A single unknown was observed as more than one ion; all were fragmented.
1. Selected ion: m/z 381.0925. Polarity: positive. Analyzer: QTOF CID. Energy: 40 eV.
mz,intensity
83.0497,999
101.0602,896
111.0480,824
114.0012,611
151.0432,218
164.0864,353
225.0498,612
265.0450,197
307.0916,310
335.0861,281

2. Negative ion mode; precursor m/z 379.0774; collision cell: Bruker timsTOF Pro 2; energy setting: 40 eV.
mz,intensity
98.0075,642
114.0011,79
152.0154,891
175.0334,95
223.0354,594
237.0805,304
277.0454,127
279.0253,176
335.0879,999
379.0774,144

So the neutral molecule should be 380.0852 from 381.0925 as [M+H]+; 380.0847 from 379.0774 as [M-H]-.
Question: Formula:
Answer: C17H17FN2O5S
Question: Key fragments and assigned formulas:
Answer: from the [M+H]+ precursor, 225.0498 C10H10FN2OS+; 164.0864 C10H11FN+; 114.0012 C4H4NOS+; 101.0602 C5H9O2+; 83.0497 C5H7O+
Question: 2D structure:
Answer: Cc1csc(Oc2ccc(NC(=O)C3CC(C)C(C(=O)O)O3)cc2F)n1
